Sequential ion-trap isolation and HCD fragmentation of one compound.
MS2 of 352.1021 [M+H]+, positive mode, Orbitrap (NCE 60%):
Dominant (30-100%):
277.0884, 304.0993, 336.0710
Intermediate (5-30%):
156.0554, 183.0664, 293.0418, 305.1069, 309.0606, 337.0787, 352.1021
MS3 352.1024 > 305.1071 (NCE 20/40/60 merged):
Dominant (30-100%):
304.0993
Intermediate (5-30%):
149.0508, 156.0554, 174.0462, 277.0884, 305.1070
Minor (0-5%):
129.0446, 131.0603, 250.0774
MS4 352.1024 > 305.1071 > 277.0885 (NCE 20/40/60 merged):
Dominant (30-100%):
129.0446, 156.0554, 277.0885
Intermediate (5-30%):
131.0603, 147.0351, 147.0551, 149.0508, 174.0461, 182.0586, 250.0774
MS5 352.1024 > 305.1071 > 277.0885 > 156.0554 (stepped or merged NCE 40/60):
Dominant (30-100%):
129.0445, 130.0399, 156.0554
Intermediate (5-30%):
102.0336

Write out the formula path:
C18H15FN5S+ -(CH3S)-> C17H12FN5+ -(CH2N)-> C16H10FN4+
1. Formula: C18H14FN5S
2. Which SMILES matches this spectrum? CSc1nn(-c2ccccc2)c2ncnc(Nc3ccc(F)cc3)c12
